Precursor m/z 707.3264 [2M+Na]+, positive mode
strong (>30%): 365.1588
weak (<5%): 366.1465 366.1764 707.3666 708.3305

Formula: C18H22N4O3
Fragments: 365.1588 C18H22N4NaO3+
Instrument: Bruker timsTOF Pro 2
Collision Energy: stepped 20/40/60 eV
Ccs: 269.2
